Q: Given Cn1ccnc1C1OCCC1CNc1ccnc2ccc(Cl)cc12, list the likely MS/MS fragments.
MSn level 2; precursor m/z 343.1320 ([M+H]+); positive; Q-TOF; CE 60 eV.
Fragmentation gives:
mz:107.061 ab:150 C6H7N2+, mz:122.084 ab:162 C7H10N2+, mz:129.058 ab:378 C9H7N+, mz:135.092 ab:162 C8H11N2+, mz:155.061 ab:439 C10H7N2+, mz:156.069 ab:1000 C10H8N2+, mz:191.038 ab:773 C10H8ClN2+
CCS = 177.4
